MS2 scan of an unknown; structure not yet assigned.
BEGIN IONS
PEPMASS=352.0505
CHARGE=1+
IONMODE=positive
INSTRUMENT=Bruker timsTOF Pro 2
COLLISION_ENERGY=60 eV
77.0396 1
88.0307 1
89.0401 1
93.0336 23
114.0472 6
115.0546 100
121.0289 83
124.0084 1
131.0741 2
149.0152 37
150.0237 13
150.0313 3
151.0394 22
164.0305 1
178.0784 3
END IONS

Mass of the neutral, [M+H]+ basis: 352.0505 - 1.0073 = 351.0432 Da
Accurate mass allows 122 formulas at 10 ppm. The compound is C17H15Cl2NO3 (+0.9 ppm, 10 rings plus double bonds).
Working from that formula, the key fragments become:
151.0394 C8H7O3+, loss of C9H9Cl2N
150.0237 C9H7Cl+, loss of C8H9ClNO3
149.0152 C9H6Cl+, loss of C8H10ClNO3
121.0289 C7H5O2+, loss of C10H11Cl2NO
115.0546 C9H7+, loss of C8H9Cl2NO3
114.0472 C9H6+, loss of C8H10Cl2NO3
93.0336 C6H5O+, loss of C11H11Cl2NO2
Annotated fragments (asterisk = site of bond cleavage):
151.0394 *C(=O)c1occ2c1CCOC2
121.0289 *c1occ2c1CCOC2
The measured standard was N-[1-(2,6-dichlorophenyl)cyclopropyl]-4H,6H,7H-furo[3,4-c]pyran-1-carboxamide (C17H15Cl2NO3), SMILES O=C(NC1(c2c(Cl)cccc2Cl)CC1)c1occ2c1CCOC2.
